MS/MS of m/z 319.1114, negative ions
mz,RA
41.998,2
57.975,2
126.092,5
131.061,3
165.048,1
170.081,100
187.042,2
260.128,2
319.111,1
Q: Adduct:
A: [M-H]-
Q: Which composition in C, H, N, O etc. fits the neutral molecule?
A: C16H20N2O3S
Q: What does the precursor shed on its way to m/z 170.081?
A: C8H7NS
Q: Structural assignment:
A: Cc1cccc(NC(=S)NC(=O)CC2CC(C)(C)OC2=O)c1
Q: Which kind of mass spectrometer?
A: Orbitrap ID-X
Q: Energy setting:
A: NCE 20
